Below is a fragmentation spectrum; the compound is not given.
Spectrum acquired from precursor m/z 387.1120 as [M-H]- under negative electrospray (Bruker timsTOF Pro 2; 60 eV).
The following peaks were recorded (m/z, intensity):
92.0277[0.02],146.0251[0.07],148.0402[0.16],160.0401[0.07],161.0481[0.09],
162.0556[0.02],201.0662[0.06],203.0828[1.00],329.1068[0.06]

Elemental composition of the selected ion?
C20H20ClN2O4-
Calculated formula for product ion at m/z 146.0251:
C8H4NO2-
Proposed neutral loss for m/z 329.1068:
C2H2O2
Top-ranked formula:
C20H21ClN2O4
What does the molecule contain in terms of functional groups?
carboxylic acid; amide; tertiary amine; benzene ring; piperazine; aryl chloride
Tentative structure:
O=C(O)COc1cccc(C(=O)N2CCN(Cc3ccccc3Cl)CC2)c1
